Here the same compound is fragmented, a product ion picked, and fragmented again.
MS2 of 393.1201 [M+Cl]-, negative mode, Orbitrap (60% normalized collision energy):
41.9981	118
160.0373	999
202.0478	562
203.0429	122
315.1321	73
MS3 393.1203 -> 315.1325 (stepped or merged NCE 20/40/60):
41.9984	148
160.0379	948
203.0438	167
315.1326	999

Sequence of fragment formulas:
C17H21ClF3N2O3- -(C2H3ClO)-> C15H18F3N2O2-
1. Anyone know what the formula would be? C17H21F3N2O3
2. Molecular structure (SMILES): CC(=O)Nc1cc(C(=O)NC2CCC(CO)CC2)cc(C(F)(F)F)c1
